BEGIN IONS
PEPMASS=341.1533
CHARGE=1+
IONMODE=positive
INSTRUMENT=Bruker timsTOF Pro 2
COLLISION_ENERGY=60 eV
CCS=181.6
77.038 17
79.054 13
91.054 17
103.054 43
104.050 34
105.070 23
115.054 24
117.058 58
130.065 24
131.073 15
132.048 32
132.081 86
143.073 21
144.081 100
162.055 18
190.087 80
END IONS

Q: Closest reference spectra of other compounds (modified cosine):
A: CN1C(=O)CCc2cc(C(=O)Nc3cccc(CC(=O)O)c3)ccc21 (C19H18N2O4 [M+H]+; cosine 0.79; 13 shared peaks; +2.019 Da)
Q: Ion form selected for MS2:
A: [M+H]+
Q: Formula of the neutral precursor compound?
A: C16H24N2O4S
Q: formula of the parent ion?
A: C16H25N2O4S+
Q: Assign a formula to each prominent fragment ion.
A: 190.087 C11H12NO2+, 144.081 C10H10N+, 132.081 C9H10N+
Q: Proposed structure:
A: CC(C)OCC(=O)N1CCCc2ccc(S(=O)(=O)N(C)C)cc21
Q: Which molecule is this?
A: N,N-dimethyl-1-[2-(propan-2-yloxy)acetyl]-1,2,3,4-tetrahydroquinoline-7-sulfonamide
